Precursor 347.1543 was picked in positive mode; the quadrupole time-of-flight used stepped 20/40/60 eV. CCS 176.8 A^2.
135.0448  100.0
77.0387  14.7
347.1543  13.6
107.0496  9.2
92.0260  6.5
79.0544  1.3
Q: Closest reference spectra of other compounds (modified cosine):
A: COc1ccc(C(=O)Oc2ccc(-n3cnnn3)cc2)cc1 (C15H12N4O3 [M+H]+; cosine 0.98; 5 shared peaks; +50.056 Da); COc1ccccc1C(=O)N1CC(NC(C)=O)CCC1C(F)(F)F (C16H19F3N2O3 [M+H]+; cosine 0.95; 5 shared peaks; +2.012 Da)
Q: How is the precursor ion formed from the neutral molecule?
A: [M+H]+
Q: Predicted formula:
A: C17H22N4O2S
Q: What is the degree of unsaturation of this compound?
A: 9
Q: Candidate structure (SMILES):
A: CCc1nsc(N2CCCN(C(=O)c3ccc(OC)cc3)CC2)n1
